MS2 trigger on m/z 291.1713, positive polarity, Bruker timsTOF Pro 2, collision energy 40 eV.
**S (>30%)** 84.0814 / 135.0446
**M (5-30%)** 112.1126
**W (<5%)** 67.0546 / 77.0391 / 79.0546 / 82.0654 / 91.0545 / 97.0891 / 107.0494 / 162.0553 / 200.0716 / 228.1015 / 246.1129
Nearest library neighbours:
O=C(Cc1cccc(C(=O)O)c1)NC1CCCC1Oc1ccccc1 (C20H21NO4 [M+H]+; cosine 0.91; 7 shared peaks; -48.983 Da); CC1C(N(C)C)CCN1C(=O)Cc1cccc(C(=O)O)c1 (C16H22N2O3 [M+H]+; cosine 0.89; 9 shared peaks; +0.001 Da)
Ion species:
[M+H]+
Which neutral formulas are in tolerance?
C16H22N2O3 (+3.4 ppm), C14H19FN6 (-5.2 ppm), C9H19FN8O2 (+8.7 ppm); 16 CHNOPSFCl formulas within 10 ppm
Give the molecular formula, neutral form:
C16H22N2O3
Annotate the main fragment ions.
246.1129 C14H16NO3+; 162.0553 C9H8NO2+; 135.0446 C8H7O2+; 112.1126 C7H14N+; 84.0814 C5H10N+
What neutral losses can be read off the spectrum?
C2H7N (dimethylamine or ethylamine) to 246.1129
Please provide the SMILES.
CN(C)CC1(NC(=O)Cc2cccc(C(=O)O)c2)CCC1
